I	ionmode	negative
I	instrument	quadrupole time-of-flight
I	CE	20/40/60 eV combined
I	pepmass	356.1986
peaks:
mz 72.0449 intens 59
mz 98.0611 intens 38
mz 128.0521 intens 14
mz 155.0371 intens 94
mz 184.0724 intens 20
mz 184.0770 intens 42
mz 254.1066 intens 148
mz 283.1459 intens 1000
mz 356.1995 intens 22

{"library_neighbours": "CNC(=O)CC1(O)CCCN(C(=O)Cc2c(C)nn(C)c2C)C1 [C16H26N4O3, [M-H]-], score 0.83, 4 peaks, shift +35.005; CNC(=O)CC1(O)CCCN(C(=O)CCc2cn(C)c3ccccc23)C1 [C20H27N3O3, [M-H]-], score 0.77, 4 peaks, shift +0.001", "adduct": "[M-H]-", "formula": "C20H27N3O3", "smiles": "CCn1cc(CC(=O)N2CCCC(O)(CC(=O)NC)C2)c2ccccc21", "name": "2-{1-[2-(1-ethyl-1H-indol-3-yl)acetyl]-3-hydroxypiperidin-3-yl}-N-methylacetamide"}
